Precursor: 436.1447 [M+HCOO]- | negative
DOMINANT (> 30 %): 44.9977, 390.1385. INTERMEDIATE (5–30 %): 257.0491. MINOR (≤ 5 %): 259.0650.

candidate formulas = C12H25Cl2F2N7O (-0.2 ppm), C21H21N5OS (-0.5 ppm), C15H28F3NO3S2 (+0.6 ppm); 55 CHNOPSFCl formulas within 5 ppm
formula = C21H21N5OS
fragments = 390.1385 C21H20N5OS-, 259.0650 C12H11N4OS-, 257.0491 C12H9N4OS-
neutral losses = CH2O2 (formic acid from the adduct) to 390.1385
smiles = O=C(CSc1nnc2n1CCN2c1ccccc1)N1CCCc2ccccc21
instrument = Orbitrap ID-X
collision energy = 15% (normalized)
